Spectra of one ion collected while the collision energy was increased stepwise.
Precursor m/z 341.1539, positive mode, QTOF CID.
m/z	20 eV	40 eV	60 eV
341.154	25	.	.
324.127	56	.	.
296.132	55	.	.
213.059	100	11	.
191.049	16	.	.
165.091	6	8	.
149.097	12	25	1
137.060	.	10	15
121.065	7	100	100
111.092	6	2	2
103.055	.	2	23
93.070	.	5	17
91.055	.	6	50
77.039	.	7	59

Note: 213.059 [C10H13O3S+] is the top peak at low CE, replaced by 121.065 [C8H9O+] once the energy is high.
What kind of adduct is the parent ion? [M+H]+. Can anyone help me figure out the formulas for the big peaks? 324.127 C16H22NO4S+, 296.132 C15H22NO3S+, 213.059 C10H13O3S+, 149.097 C10H13O+, 121.065 C8H9O+, 103.055 C8H7+, 93.070 C7H9+, 91.055 C7H7+. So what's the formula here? C16H24N2O4S. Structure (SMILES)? CCOc1cc(C)c(S(=O)(=O)N2CCC(C(N)=O)CC2)cc1C. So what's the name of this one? 1-(4-ethoxy-2,5-dimethylbenzenesulfonyl)piperidine-4-carboxamide.
